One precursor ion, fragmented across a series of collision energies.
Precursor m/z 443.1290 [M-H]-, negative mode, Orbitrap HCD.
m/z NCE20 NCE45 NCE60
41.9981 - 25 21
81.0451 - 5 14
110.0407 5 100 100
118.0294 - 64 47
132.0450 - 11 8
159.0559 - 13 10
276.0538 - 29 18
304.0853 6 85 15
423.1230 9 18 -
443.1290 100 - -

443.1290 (C22H21ClFN4O3-) is most intense at low collision energy but is overtaken by 110.0407 (C6H5FN-) at high collision energy.
Fragment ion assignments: 423.1230 C22H20ClN4O3-, 304.0853 C15H15ClN3O2-, 276.0538 C13H11ClN3O2-, 159.0559 C9H7N2O-, 132.0450 C8H6NO-, 118.0294 C7H4NO-, 110.0407 C6H5FN-, 41.9981 CNO-
From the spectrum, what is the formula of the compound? C22H22ClFN4O3
Proposed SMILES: c1(NC(=O)CN2CCC3(CC2)NC(=O)N(Cc2ccc(Cl)cc2)C3=O)ccccc1F
